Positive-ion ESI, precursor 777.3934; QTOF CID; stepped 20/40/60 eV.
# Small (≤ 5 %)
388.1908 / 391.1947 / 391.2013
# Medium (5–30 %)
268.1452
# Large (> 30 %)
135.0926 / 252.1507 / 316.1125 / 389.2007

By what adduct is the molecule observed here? [2M+H]+. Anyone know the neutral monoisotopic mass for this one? 388.1933. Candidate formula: C20H28N4O2S. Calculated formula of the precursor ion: C40H57N8O4S2+. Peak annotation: 389.2007 C20H29N4O2S+, 252.1507 C16H18N3+, 135.0926 C8H11N2+. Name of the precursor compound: N,N-diethyl-1-({4H,5H,6H,7H-pyrazolo[1,5-a]pyridin-2-yl}methyl)-2,3-dihydro-1H-indole-5-sulfonamide. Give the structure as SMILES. CCN(CC)S(=O)(=O)c1ccc2c(c1)CCN2Cc1cc2n(n1)CCCC2.
